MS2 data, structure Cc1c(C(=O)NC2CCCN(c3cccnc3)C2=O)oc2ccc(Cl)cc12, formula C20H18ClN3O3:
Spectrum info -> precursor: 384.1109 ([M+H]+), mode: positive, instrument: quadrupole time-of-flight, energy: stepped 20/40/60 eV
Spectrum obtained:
102.0474 2
105.0457 3
119.0613 2
137.0163 4
147.0928 35
191.1060 3
193.0061 36
310.0750 2
338.0703 3
366.1010 3
384.1129 100
